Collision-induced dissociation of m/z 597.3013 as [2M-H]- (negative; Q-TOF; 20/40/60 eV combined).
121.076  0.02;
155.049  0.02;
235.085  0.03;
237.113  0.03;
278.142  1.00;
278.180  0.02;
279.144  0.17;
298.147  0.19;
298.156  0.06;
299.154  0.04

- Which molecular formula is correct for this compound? C16H18FN5
- Top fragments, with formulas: 298.147 C16H17FN5-, 278.142 C16H16N5-
- What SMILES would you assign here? [nH]1nc(C2CCCCN2Cc2ccc(C#N)cc2F)nc1C
